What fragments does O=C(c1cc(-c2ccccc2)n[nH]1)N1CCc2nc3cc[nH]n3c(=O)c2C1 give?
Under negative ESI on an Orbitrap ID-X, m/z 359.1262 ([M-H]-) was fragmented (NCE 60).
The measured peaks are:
**>30%** 41.9980 [CNO-]; 143.0607 [C9H7N2-]; 160.0508 [C8H6N3O-]
**5-30%** 162.0664 [C8H8N3O-]; 186.0664 [C10H8N3O-]; 189.0773 [C9H9N4O-]
**<5%** 122.0605; 131.0367; 132.0446; 132.0563 [C7H6N3-]; 198.0667 [C11H8N3O-]
